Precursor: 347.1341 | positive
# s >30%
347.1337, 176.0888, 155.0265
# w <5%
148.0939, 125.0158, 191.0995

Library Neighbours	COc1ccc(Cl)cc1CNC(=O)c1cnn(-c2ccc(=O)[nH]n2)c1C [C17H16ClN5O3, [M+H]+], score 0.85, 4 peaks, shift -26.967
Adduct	[M+H]+
Formula	C16H21ClF2N2O2
Fragments	176.0888 C8H12F2NO+
Rdbe	6
Smiles	c1cc(Cl)cc(OC)c1CNC(=O)C1CCN(CC(F)F)CC1
Instrument	Bruker timsTOF Pro 2
Collision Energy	20 eV
Ccs	181.8
